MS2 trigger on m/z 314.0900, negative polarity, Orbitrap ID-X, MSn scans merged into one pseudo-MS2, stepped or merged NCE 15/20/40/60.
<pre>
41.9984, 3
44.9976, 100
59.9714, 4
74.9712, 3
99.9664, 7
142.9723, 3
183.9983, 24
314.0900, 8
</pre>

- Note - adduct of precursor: [M+HCOO]-
- Identify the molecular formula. C10H12FN5O3
- Substructures: alcohol; imidazole; pyrimidine
- Candidate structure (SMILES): Nc1ncnc2c1ncn2C1OC(CO)C(O)C1F
